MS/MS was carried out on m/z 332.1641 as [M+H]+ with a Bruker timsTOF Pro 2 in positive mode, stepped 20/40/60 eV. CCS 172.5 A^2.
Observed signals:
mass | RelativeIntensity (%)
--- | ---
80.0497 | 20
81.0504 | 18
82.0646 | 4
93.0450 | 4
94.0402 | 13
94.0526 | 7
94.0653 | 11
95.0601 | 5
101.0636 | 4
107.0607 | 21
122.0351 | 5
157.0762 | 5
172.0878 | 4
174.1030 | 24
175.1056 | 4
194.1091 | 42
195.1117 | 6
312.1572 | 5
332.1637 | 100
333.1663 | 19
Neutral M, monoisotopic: 331.1557. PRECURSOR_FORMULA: C15H19FN7O+. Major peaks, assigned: 194.1091 C10H13FN3+, 174.1030 C10H12N3+, 157.0762 C10H9N2+, 122.0351 C5H4N3O+, 107.0607 C6H7N2+, 94.0653 C6H8N+, 94.0402 C4H4N3+, 80.0497 C5H6N+. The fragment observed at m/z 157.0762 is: C10H9N2+. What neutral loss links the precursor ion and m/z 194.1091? C5H6N4O. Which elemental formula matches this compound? C15H18FN7O. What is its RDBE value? 10. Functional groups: amide; tertiary amine; aniline nitrogen; pyrrolidine; pyrimidine. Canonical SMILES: C(NC(=O)c1nccnc1N)C1CC(F)CN1Cc1ncccn1. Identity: 3-amino-N-{[(2S,4S)-4-fluoro-1-[(pyrimidin-2-yl)methyl]pyrrolidin-2-yl]methyl}pyrazine-2-carboxamide.
